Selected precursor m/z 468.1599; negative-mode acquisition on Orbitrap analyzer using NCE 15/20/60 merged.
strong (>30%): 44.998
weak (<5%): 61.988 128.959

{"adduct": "[M+HCOO]-", "neutral_mass": "423.1619", "candidate_formulas": "C21H19F2N7O (-0.5 ppm), C19H24F2N5O2P (-4.4 ppm), C15H29F4N3O2S2 (-4.8 ppm); 80 CHNOPSFCl formulas within 5 ppm", "formula": "C21H19F2N7O", "smiles": "Cc1nn(C)c2nc(-c3ccccc3)cc(C(=O)N3CCn4c(nnc4C(F)F)C3)c12"}
